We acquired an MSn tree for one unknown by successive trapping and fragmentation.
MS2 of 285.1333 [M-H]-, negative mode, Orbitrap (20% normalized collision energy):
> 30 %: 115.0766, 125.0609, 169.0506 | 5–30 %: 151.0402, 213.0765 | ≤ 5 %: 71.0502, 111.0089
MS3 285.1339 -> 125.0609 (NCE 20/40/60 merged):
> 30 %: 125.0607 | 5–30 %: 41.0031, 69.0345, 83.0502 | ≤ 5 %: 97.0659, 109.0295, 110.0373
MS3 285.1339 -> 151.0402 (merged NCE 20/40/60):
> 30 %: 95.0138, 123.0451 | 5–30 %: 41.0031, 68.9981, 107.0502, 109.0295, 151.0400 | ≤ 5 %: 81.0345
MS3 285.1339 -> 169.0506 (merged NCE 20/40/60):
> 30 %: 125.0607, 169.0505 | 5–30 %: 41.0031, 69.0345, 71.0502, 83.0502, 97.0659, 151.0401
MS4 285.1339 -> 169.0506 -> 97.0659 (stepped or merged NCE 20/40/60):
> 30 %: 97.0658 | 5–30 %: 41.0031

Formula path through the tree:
C14H21O6- -(C7H12O4)-> C7H9O2-
C14H21O6- -(C6H14O3)-> C8H7O3-
C14H21O6- -(C6H12O2)-> C8H9O4- -(C2O3)-> C6H9O-
Formula: C14H22O6. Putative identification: methyl 2-ethyl-4-[(3R,4R,5S)-5-hydroxy-4,5-dimethyl-2-oxooxolan-3-yl]-2-methyl-3-oxobutanoate. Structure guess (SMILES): CCC(C)(C(=O)CC1C(=O)OC(C)(O)C1C)C(=O)OC. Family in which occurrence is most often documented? Pleosporaceae.
